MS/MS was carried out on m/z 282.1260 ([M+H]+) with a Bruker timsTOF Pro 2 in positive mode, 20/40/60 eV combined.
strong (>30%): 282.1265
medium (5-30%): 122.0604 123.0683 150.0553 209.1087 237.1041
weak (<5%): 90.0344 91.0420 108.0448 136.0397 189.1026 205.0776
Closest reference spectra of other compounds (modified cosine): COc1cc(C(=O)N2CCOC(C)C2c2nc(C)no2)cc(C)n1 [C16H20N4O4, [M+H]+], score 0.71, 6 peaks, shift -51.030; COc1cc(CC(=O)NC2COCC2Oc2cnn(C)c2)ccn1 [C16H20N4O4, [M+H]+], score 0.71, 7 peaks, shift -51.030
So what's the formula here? C13H16FN3O3
Molecule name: (2S,4R)-4-fluoro-1-(2-methoxy-6-methylpyridine-4-carbonyl)pyrrolidine-2-carboxamide
Compound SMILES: COc1cc(C(=O)N2CC(F)CC2C(N)=O)cc(C)n1
